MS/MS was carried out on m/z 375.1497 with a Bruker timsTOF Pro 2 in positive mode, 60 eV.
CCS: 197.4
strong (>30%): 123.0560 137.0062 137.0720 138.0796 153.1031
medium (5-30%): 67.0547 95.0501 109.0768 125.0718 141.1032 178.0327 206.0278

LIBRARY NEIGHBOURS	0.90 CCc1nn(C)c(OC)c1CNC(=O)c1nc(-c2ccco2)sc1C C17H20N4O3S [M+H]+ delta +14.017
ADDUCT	[M+H]+
FORMULA	C18H22N4O3S
SMILES	CCc1nn(C)c(OC)c1CNC(=O)c1sc(-c2ccc(C)o2)nc1C
